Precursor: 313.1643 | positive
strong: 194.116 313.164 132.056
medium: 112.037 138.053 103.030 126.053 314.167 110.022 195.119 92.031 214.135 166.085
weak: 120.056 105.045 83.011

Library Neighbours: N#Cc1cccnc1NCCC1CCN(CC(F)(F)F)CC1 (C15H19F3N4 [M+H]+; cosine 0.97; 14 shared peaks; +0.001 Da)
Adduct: [M+H]+
Candidate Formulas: C14H26F2O3S (-0.2 ppm), C10H25FN6S2 (+1.3 ppm), C10H25N4O5P (+2.5 ppm), C15H19F3N4 (+2.7 ppm), C10H22F2N6OS (+8.4 ppm); 30 CHNOPSFCl formulas within 10 ppm
Formula: C15H19F3N4
Fragments: 194.116 C9H15F3N+, 138.053 C5H7F3N+, 132.056 C7H6N3+, 126.053 C4H7F3N+, 112.037 C3H5F3N+, 110.022 C3H3F3N+, 103.030 C6H3N2+, 92.031 C3H4F2N+
Groups: tertiary amine; nitrile; pyridine; piperidine; trifluoromethyl
Smiles: N#Cc1ccc(NCCC2CCN(CC(F)(F)F)CC2)nc1
Instrument: Bruker timsTOF Pro 2
Collision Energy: 20/40/60 eV combined
Ccs: 174.5
